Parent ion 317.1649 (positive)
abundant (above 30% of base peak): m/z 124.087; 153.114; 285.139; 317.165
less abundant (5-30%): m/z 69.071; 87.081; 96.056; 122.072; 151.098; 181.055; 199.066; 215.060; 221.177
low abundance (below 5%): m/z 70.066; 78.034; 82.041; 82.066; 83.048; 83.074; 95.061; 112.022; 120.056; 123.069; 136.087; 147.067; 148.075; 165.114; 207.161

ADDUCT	[M+H]+
NEUTRAL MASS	316.1569
CANDIDATE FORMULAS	C10H25FN4O4S (-1.4 ppm), C13H24N4O3S (+2.3 ppm), C18H21FN2O2 (-3.4 ppm), C11H26FN2O5P (+4.1 ppm), C9H24N4O8 (-5.7 ppm); 35 CHNOPSFCl formulas within 10 ppm
FORMULA	C13H24N4O3S
PRECURSOR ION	C13H25N4O3S+
FRAGMENTS	285.139 C12H21N4O2S+, 215.060 C7H11N4O2S+, 199.066 C7H11N4OS+, 153.114 C7H13N4+, 151.098 C7H11N4+, 124.087 C6H10N3+, 122.072 C6H8N3+, 96.056 C4H6N3+
SMILES	COC(CS(=O)(=O)N1CCCC(c2nnc[nH]2)C1)C(C)C
INSTRUMENT	Bruker timsTOF Pro 2
COLLISION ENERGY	20/40/60 eV combined
CCS	174.3
